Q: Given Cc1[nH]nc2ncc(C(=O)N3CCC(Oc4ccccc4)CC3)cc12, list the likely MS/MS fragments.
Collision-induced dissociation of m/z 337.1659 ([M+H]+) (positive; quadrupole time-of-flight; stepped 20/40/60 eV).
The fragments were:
77.0389	33	C6H5+
82.0654	59	C5H8N+
84.0812	31	C5H10N+
105.0455	42
132.0564	258	C7H6N3+
133.0642	386	C9H9O+
160.0514	186	C8H6N3O+
162.0671	896	C8H8N3O+
176.1074	45	C11H14NO+
203.0933	55	C10H11N4O+
222.0554	37
337.1667	999	C19H21N4O2+
